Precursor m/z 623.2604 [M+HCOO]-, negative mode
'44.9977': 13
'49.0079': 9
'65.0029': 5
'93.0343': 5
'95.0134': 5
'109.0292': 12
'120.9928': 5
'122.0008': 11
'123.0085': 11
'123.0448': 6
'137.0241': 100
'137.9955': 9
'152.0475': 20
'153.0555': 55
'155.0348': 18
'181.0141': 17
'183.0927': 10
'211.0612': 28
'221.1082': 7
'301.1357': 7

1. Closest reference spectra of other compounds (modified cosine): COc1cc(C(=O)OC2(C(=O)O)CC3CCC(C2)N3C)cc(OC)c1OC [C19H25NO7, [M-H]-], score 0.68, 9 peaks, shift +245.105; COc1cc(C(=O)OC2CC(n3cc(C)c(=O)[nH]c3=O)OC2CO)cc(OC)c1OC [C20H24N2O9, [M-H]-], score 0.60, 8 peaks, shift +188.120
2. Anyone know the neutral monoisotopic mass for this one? 578.2628
3. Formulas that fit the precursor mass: C32H38N2O8 (-1.1 ppm), C18H44ClN10O5PS (-3.6 ppm), C24H39FN4O11 (+3.9 ppm); 226 CHNOPSFCl formulas within 5 ppm
4. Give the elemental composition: C32H38N2O8
5. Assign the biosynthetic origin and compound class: Alkaloids > Tryptophan alkaloids > Yohimbine-like alkaloids
6. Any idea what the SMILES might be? COC(=O)C1C2CC3c4[nH]c5ccccc5c4CCN3CC2CC(OC(=O)c2cc(OC)c(OC)c(OC)c2)C1OC
7. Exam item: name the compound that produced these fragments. Deserpidine
8. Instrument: Orbitrap ID-X
9. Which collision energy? NCE 60%
